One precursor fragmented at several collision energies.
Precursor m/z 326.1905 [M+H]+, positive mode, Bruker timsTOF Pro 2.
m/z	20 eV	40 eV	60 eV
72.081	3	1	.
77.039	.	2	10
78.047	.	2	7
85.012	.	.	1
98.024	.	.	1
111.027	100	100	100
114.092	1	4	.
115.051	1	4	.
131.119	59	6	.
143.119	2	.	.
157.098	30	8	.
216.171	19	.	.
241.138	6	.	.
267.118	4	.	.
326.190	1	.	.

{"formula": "C16H27N3O2S", "smiles": "Cc1ccc(CN(C(=O)NCCC(=O)NC(C)C)C(C)C)s1"}
